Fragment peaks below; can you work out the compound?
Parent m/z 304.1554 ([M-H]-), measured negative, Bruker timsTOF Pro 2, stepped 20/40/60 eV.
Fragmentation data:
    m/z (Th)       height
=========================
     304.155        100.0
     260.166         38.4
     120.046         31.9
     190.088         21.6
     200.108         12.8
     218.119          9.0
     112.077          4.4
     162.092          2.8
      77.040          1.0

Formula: C17H23NO4
Groups: carboxylic acid; amide; benzene ring
Smiles: CCCOC1CCCN(C(=O)c2cccc(C(=O)O)c2)CC1
